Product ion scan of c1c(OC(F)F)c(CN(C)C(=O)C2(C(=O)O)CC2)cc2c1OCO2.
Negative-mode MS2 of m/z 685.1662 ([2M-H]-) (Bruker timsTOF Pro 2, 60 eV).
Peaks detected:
- 98.0620 = 100
- 191.0728 = 6
- 248.0930 = 77
CCS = 227.2
